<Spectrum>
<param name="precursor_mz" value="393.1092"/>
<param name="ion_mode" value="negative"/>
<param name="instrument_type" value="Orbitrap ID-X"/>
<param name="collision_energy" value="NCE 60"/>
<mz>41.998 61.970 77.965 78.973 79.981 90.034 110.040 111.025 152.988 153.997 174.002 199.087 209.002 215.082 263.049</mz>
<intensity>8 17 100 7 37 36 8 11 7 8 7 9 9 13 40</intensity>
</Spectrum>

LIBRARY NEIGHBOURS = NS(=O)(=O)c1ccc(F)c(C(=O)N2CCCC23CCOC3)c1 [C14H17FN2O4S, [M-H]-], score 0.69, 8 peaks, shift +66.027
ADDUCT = [M-H]-
NEUTRAL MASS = 394.1163
CANDIDATE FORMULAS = C19H20F2N2O3S (+0.5 ppm), C14H23F5N2OS2 (-1.8 ppm), C16H19ClN6O4 (+2.1 ppm); 91 CHNOPSFCl formulas within 5 ppm
FORMULA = C19H20F2N2O3S
FRAGMENTS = 263.049 C12H11N2O3S-; 209.002 C8H5N2O3S-; 153.997 C6H4NO2S-; 90.034 C6H4N-; 79.981 H2NO2S-; 77.965 NO2S-; 61.970 NOS-; 41.998 CNO-
SMILES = NS(=O)(=O)c1cc(C(=O)N2CCCCC2Cc2ccc(F)cc2)ccc1F
